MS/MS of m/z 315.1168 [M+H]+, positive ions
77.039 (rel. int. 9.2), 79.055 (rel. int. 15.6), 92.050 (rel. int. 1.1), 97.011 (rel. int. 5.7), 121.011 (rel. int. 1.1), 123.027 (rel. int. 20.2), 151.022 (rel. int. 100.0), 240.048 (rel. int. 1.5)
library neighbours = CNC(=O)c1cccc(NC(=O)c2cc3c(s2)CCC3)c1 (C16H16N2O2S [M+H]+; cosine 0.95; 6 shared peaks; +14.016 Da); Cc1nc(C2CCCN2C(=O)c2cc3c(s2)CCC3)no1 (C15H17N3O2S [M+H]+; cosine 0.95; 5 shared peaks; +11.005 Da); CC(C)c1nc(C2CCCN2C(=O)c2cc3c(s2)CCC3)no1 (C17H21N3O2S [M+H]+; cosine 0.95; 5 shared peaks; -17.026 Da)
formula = C17H18N2O2S
fragments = 151.022 C8H7OS+, 123.027 C7H7S+, 97.011 C5H5S+, 79.055 C6H7+, 77.039 C6H5+
diagnostic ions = 77.039 = phenyl
smiles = CCNC(=O)c1cccc(NC(=O)c2cc3c(s2)CCC3)c1
instrument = Bruker timsTOF Pro 2
collision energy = 60 eV
ccs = 183.9
